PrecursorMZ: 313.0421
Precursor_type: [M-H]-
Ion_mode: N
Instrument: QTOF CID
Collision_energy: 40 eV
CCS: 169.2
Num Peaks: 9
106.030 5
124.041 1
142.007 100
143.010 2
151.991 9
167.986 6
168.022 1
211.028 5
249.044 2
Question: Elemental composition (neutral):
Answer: C13H15ClN2O3S
Question: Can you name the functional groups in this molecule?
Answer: amide; phenol; thioether; benzene ring; aryl chloride
Question: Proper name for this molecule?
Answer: N-(5-chloro-2-hydroxyphenyl)-3-propanoyl-1,3-thiazolidine-4-carboxamide
Question: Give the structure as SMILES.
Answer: CCC(=O)N1CSCC1C(=O)Nc1cc(Cl)ccc1O
